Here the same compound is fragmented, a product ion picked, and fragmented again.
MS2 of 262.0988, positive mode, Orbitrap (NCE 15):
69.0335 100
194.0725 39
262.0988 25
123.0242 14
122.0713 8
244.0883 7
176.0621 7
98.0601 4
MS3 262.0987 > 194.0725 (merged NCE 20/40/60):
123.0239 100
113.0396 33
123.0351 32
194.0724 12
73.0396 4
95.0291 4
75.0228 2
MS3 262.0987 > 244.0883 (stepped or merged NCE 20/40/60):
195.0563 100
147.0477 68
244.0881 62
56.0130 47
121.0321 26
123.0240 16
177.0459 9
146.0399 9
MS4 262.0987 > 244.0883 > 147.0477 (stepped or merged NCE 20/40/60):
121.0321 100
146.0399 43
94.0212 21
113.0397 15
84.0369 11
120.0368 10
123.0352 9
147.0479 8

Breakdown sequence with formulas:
C13H13FN3O2+ -(C4H4O)-> C9H9FN3O+
C13H13FN3O2+ -(H2O)-> C13H11FN3O+
Precursor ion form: [M+H]+
Which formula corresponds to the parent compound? C13H12FN3O2
Structure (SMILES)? O=C(NCc1noc(-c2ccc(F)cc2)n1)C1CC1
